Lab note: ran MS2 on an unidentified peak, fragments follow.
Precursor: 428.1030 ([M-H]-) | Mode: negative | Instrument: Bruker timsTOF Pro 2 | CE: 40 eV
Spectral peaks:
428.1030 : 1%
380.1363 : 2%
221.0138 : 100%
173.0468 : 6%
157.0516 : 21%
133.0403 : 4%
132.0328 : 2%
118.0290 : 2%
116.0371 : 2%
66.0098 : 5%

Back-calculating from [M-H]-, 428.1030 + 1.0073 yields a neutral mass of 429.1103 Da.
Elemental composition C19H19N5O5S (-1.0 ppm, RDBE 13), picked from 241 formulas within 10 ppm.
Assign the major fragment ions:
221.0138 C8H5N4O2S-, loss of C11H13NO3
157.0516 C8H5N4-, loss of C11H13NO5S
66.0098 C2N3-, loss of C17H18N2O5S
Cleavage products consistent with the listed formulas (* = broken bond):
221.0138 *c1nc2n(n1)-c1ccccc1S(=O)(=O)N2
Candidate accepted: COc1ccc(CCNC(=O)c2nc3n(n2)-c2ccccc2S(=O)(=O)N3)cc1OC, C19H19N5O5S.
